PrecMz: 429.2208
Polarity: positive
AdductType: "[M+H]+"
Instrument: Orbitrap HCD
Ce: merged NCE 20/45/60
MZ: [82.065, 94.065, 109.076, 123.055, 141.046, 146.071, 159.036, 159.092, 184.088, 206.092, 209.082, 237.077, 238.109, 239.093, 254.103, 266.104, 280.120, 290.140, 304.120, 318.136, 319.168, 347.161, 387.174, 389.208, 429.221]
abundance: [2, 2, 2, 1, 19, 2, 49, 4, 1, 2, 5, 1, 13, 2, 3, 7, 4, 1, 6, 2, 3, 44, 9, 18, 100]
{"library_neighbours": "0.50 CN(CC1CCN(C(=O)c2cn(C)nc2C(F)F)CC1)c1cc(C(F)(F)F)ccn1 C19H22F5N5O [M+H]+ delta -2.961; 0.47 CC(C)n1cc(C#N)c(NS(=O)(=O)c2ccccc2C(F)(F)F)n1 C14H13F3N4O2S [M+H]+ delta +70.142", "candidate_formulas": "C22H26F2N6O (-0.2 ppm), C19H35F2O6P (-1.0 ppm), C20H36F3O2PS (+2.2 ppm), C18H35Cl2FN4O2 (+3.3 ppm); 57 CHNOPSFCl formulas within 5 ppm", "formula": "C22H26F2N6O", "smiles": "CC(C)n1c(N2CC3CN(C(=O)c4cn(C)nc4C(F)F)CC3C2)nc2ccccc21"}
